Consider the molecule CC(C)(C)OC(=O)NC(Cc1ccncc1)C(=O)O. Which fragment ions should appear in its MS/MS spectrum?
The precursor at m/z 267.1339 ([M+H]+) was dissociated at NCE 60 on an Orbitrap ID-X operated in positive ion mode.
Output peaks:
93.057:15 (C6H7N+)
94.065:9 (C6H8N+)
104.049:22 (C7H6N+)
150.055:100 (C8H8NO2+)
